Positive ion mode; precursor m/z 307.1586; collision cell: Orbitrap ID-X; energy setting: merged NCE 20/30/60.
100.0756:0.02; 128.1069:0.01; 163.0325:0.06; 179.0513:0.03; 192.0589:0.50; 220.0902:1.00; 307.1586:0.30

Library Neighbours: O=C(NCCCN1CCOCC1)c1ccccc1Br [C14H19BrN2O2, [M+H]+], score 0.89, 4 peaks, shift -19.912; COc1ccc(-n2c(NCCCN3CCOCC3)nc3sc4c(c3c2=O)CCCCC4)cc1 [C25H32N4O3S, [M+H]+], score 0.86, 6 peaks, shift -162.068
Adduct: [M+H]+
Neutral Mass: 306.1514
Formula: C15H22N4OS
Fragments: 220.0902 C11H14N3S+; 192.0589 C9H10N3S+; 163.0325 C8H7N2S+
Neutral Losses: C4H9NO (morpholine) to 220.0902
Smiles: Cc1sc2ncnc(NCCCN3CCOCC3)c2c1C
